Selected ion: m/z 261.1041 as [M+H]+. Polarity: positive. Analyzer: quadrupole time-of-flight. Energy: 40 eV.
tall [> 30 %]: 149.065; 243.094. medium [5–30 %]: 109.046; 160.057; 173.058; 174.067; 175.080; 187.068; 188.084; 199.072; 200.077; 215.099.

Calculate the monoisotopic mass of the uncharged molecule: 260.0961. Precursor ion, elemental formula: C14H14FN2O2+. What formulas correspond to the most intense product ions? 243.094 C14H12FN2O+; 187.068 C11H8FN2+; 109.046 C7H6F+. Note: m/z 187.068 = C11H8FN2+. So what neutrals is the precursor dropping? H2O (water) to 243.094; C3H6O2 (C3H6O2 (methyl acetate or propionic acid)) to 187.068. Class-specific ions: 109.046 = fluorobenzyl. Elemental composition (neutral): C14H13FN2O2. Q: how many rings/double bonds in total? 9. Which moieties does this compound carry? carboxylic acid; benzene ring; pyrazole; aryl fluoride. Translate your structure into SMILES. Cc1cc(F)cc(-n2nc(C(=O)O)c3c2CCC3)c1.
